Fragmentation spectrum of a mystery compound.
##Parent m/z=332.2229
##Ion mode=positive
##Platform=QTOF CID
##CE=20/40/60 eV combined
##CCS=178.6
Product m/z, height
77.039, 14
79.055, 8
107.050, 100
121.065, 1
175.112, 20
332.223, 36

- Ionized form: [M+H]+
- Label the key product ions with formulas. 175.112 C12H15O+, 107.050 C7H7O+, 79.055 C6H7+, 77.039 C6H5+
- Which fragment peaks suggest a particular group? 77.039 = phenyl
- Formula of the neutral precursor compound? C20H29NO3
- Double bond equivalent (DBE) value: 7
- Which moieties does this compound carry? tertiary amine, benzene ring, morpholine
- Resolved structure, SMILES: C1CCCC1Oc1ccccc1CN1CCOC2(CCOCC2)C1
